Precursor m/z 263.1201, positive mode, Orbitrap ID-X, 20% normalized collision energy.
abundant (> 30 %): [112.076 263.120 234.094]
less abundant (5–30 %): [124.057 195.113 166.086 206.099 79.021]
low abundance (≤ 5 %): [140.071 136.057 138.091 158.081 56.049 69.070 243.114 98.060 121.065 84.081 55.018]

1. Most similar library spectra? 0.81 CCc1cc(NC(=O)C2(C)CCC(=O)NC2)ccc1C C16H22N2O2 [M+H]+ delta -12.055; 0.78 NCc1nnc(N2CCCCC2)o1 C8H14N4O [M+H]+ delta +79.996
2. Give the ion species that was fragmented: [M+H]+
3. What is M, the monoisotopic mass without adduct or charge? 262.1129
4. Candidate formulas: C11H16F2N2O3 (-0.3 ppm), C9H18F4N2S (+0.5 ppm), C15H19O2P (+2.1 ppm), C8H17F3N2O4 (-4.6 ppm); 11 CHNOPSFCl formulas within 5 ppm
5. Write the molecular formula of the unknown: C11H16F2N2O3
6. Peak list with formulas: 234.094 C10H14F2NO3+, 124.057 C4H8F2NO+, 112.076 C6H10NO+
7. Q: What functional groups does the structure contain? amide, lactam
8. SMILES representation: C1(OC(F)F)CN(C(=O)C2(C)CCC(=O)NC2)C1
